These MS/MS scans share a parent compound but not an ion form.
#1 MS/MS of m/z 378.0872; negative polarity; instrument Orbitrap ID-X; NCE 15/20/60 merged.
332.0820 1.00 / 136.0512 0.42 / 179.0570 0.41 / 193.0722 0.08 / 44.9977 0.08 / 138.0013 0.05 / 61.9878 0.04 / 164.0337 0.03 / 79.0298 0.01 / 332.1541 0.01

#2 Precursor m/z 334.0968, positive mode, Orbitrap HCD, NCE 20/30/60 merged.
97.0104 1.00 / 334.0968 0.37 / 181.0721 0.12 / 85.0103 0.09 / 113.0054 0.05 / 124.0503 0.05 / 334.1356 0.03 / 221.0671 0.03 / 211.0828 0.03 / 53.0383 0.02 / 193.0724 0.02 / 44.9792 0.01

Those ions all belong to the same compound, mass 333.0890 from 378.0872 as [M+HCOO]-; 333.0895 from 334.0968 as [M+H]+.
What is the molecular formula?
C14H15N5O3S
Which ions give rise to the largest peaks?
from the [M+HCOO]- precursor, 332.0820 C14H14N5O3S-; 193.0722 C8H9N4O2-; 179.0570 C7H7N4O2-; 138.0013 C6H4NOS-
Canonical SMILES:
O=c1n(C)c(=O)c2c(ncn2CC(=O)NCc2ccsc2)n1C
